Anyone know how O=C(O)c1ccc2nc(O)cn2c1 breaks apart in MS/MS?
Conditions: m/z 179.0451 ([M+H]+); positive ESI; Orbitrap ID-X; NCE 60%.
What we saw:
51.0227  25
78.0336  100
96.0442  18
105.0446  16 [C6H5N2+]
106.0286  18
133.0396  23 [C7H5N2O+]
140.0342  61
151.0502  45 [C7H7N2O2+]
